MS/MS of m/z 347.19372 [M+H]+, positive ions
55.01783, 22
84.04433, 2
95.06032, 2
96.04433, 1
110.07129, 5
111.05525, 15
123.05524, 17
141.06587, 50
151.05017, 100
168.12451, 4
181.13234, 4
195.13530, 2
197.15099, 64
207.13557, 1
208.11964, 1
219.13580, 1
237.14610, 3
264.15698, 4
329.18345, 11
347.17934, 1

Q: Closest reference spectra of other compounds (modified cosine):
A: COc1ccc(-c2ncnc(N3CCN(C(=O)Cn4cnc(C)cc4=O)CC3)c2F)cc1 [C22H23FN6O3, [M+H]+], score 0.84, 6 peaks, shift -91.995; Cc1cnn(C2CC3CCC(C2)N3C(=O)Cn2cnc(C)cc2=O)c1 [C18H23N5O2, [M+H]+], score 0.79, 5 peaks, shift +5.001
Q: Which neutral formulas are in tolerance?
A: C15H22N8O2 (-0.4 ppm), C12H26ClF3N6 (+1.4 ppm), C10H25F3N8S (-3.0 ppm), C10H22F4N8O (+3.4 ppm), C14H26F4N2O3 (-4.4 ppm); 17 CHNOPSFCl formulas within 5 ppm
Q: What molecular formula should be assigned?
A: C15H22N8O2
Q: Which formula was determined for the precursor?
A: C15H23N8O2+
Q: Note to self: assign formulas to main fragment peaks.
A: 329.18345 C15H21N8O+; 197.15099 C8H17N6+; 168.12451 C7H14N5+; 151.05017 C7H7N2O2+; 123.05524 C6H7N2O+; 111.05525 C5H7N2O+; 110.07129 C5H8N3+; 55.01783 C3H3O+
Q: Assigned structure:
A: N(C)(C)c1nc(CNC(=O)Cn2cnc(C)cc2=O)nc(N(C)C)n1
Q: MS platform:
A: Orbitrap ID-X
Q: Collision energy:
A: NCE 45%
